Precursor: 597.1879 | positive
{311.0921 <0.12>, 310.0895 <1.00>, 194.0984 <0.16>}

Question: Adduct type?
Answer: [2M+Na]+
Question: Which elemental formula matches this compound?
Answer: C13H18FNO3S
Question: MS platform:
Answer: Bruker timsTOF Pro 2
Question: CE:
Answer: 20/40/60 eV combined
Question: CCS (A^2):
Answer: 227.7
